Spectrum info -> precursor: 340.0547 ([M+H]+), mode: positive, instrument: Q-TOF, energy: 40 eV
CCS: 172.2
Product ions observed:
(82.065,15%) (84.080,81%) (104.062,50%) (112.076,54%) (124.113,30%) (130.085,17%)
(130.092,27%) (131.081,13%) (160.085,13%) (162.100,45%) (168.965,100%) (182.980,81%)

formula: C15H18BrNO3
smiles: O=C(O)C1CCN(C(=O)CCc2ccc(Br)cc2)CC1
